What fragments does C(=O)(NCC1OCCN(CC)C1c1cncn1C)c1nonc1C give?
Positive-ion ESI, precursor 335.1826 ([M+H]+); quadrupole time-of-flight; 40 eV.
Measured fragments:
Mass         Abund        label
126.092      100          C7H12NO+
83.060       37           C4H7N2+
207.088      25           C9H11N4O2+
180.077      9            C8H10N3O2+
223.083      6            C9H11N4O3+
98.060       4            C5H8NO+
96.068       3            C5H8N2+
123.056      2            C6H7N2O+
